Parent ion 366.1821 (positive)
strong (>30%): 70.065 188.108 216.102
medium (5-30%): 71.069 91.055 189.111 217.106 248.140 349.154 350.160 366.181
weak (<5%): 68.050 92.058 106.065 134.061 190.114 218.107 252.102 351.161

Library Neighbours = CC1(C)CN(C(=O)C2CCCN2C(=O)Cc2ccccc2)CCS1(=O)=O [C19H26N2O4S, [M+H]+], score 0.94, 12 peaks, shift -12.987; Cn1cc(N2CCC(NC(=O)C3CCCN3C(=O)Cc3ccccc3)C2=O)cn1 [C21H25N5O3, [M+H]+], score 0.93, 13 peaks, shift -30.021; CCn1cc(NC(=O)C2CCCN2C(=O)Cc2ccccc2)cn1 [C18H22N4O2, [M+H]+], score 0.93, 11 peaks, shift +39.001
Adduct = [M+H]+
Neutral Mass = 365.1739
Candidate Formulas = C16H26F3N3OS (-0.1 ppm), C21H23N3O3 (+2.4 ppm), C12H26F3N3O6 (-7.0 ppm); 54 CHNOPSFCl formulas within 10 ppm
Formula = C21H23N3O3
Fragments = 349.154 C21H21N2O3+, 248.140 C13H18N3O2+, 216.102 C13H14NO2+, 188.108 C12H14NO+, 91.055 C7H7+, 70.065 C4H8N+
Rdbe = 12
Groups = amide; benzene ring; pyrrolidine
Smiles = O=C(NCc1ccc(C(N)=O)cc1)C1CCCN1C(=O)Cc1ccccc1
Instrument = Bruker timsTOF Pro 2
Collision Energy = 20/40/60 eV combined
Ccs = 178.4
